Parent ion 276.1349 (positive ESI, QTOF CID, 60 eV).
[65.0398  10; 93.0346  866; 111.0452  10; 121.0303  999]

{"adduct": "[M+H]+", "formula": "C14H17N3O3", "precursor_ion": "C14H18N3O3+", "fragments": "121.0303 C7H5O2+, 93.0346 C6H5O+", "smiles": "Cc1nonc1NC(=O)c1ccc(OCC(C)C)cc1", "name": "N-(4-methyl-1,2,5-oxadiazol-3-yl)-4-(2-methylpropoxy)benzamide"}
